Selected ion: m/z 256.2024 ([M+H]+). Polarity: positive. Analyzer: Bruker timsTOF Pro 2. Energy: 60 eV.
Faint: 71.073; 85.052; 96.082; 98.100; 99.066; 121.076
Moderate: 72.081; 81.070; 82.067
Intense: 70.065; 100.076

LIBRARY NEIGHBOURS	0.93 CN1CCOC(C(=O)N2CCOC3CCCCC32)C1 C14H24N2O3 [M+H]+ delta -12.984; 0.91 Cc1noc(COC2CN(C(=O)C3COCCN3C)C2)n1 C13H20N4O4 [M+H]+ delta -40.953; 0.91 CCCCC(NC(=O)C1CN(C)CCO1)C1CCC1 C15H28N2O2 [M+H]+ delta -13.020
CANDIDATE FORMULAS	C13H25N3O2 (+1.7 ppm)
FORMULA	C13H25N3O2
SMILES	N(CC1CCCN(C)C1)C(=O)C1COCCN1C
